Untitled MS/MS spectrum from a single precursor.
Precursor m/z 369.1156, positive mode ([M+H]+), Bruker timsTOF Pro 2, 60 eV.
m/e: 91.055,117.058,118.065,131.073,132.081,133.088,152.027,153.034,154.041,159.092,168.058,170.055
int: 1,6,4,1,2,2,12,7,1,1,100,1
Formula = C16H21ClN4O2S
Smiles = CCn1nccc1S(=O)(=O)N1CCN(c2c(C)cccc2Cl)CC1
